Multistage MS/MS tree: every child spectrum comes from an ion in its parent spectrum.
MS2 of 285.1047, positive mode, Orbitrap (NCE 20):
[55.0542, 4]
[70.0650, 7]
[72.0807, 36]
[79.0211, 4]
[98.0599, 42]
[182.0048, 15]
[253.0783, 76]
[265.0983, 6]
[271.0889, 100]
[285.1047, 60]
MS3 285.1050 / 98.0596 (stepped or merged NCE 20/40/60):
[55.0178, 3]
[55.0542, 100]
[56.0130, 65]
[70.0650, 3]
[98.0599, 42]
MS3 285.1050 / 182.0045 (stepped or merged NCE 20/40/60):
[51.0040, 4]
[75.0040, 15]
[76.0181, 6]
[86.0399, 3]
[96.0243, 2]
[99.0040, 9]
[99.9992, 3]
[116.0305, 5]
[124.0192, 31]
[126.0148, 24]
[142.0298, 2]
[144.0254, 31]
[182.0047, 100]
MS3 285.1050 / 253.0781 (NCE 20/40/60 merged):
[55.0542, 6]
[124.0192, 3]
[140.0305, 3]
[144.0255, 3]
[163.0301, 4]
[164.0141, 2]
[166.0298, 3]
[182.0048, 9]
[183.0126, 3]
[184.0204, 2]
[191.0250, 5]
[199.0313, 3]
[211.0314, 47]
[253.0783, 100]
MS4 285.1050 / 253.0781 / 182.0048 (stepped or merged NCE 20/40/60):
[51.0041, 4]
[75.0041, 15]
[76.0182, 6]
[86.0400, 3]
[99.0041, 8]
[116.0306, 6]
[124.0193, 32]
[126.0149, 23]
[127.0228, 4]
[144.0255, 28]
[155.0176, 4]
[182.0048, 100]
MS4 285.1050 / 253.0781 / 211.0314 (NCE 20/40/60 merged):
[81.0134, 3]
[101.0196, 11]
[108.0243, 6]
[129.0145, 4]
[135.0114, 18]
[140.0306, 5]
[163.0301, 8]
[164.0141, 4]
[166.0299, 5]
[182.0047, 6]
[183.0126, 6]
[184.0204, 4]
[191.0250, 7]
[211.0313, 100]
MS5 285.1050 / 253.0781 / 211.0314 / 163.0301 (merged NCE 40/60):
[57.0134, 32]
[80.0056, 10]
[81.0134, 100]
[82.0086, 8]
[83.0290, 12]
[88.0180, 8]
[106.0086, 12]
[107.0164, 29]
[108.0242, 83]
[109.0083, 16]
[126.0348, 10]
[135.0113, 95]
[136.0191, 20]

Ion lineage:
C13H15F2N2O3+, minus C8H7F2NO2 gives C5H8NO+
C13H15F2N2O3+, minus C5H13NO gives C8H2F2NO2+
C13H15F2N2O3+, minus CH4O gives C12H11F2N2O2+, minus C4H9N gives C8H2F2NO2+
C13H15F2N2O3+, minus CH4O gives C12H11F2N2O2+, minus C3H6 gives C9H5F2N2O2+, minus CHFO gives C8H4FN2O+
Adduct: [M+H]+
Formula: C13H14F2N2O3
Smiles: COC(=O)c1c(F)ccc(NC(=O)N2CCCC2)c1F
